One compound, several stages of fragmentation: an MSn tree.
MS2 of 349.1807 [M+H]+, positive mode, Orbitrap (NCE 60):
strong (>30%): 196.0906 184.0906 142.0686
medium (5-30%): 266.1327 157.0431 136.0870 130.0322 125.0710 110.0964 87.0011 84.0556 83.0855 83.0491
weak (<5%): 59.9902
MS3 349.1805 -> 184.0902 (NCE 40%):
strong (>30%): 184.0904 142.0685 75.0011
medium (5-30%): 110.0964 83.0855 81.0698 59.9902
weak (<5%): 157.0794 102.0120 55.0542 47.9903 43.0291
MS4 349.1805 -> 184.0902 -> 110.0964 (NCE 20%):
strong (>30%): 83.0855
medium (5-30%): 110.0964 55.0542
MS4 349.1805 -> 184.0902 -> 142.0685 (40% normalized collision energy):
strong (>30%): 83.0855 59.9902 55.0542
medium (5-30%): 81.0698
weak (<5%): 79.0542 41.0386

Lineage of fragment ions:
C16H25N6OS+ -(C8H11N3O)-> C8H14N3S+ -(CH2N2)-> C7H12NS+
{"formula": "C16H24N6OS", "smiles": "Cn1ncnc1C1(O)CCN(c2nc(C3CCCCC3)ns2)CC1"}
